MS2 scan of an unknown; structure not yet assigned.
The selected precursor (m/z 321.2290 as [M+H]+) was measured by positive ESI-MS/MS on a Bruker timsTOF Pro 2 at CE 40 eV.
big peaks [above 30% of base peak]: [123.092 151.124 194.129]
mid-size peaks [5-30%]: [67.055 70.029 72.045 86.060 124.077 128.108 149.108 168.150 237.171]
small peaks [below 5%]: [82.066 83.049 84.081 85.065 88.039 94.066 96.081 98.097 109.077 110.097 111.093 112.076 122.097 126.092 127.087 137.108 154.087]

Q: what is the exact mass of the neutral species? 320.2212
Formula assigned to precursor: C17H29N4O2+
Assign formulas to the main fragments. 194.129 C10H16N3O+; 151.124 C9H15N2+; 128.108 C7H14NO+; 123.092 C7H11N2+; 86.060 C4H8NO+
Any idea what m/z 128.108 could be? C7H14NO+
Neutral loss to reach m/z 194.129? C7H13NO
Deduce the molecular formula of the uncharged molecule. C17H28N4O2
Note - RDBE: 6
Which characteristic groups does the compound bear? urea, morpholine, pyrazole
SMILES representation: Cc1nn(C)c(C)c1CCCNC(=O)N1CCOCC1C1CC1
